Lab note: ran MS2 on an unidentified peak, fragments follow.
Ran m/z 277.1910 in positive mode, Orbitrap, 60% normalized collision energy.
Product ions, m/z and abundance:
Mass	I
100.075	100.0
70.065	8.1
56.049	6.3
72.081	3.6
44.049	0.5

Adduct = [M+H]+
Precursor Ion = C16H25N2O2+
Formula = C16H24N2O2
Smiles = CCc1c(C)[nH]c2c1C(=O)C(CN1CCOCC1)CC2
Name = Molindone
